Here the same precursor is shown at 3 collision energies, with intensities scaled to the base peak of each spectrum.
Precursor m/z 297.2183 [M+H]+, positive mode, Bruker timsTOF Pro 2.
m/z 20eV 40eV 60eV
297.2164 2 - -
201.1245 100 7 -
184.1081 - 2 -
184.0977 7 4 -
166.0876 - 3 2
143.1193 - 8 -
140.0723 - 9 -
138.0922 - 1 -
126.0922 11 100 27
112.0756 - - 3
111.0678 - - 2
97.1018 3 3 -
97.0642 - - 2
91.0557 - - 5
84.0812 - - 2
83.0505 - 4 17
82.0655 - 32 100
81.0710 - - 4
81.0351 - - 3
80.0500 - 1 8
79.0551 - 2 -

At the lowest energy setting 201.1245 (C9H17N2O3+) is the base peak; at the highest, 82.0655 (C5H8N+) is.
- Which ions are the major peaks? 201.1245 C9H17N2O3+; 126.0922 C7H12NO+; 83.0505 C5H7O+; 82.0655 C5H8N+
- What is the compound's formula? C16H28N2O3
- Please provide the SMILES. CC1CCCCC1OCC(=O)N1CCC(CC(N)=O)CC1
